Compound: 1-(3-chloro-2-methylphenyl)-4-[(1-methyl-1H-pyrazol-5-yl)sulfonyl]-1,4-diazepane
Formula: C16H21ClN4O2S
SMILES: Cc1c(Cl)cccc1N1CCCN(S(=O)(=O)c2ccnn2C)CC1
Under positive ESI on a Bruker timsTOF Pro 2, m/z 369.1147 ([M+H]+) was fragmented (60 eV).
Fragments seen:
117.0574;20(C8H7N+)  129.0701;22(C10H9+)  131.0731;24(C9H9N+)  132.0801;14(C9H10N+)  145.0071;16(C4H5N2O2S+)  152.0267;34(C8H7ClN+)  154.0419;33(C8H9ClN+)  166.0418;26(C9H9ClN+)  168.0577;41(C9H11ClN+)  182.0733;100(C10H13ClN+)  194.0696;21
Collision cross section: 179.4
